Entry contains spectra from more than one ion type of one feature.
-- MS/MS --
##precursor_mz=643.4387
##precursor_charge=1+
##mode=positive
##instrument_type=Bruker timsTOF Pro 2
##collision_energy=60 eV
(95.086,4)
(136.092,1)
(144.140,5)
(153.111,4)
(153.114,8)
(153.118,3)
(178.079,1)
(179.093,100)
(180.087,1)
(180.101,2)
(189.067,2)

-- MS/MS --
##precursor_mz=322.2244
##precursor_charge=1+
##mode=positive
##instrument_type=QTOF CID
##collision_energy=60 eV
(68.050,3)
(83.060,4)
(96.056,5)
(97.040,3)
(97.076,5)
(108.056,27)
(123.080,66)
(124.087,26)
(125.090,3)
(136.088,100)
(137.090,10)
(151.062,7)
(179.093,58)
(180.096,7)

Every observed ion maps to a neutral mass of 321.2157 from 643.4387 as [2M+H]+; 321.2171 from 322.2244 as [M+H]+.
Question: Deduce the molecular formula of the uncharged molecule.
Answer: C16H27N5O2
Question: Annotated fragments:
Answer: from the [2M+H]+ precursor, 179.093 C8H11N4O+, 153.114 C7H13N4+, 95.086 C7H11+
Question: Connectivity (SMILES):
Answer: COCCC1(CNC(=O)NCCc2nnc3n2CCC3)CCC1
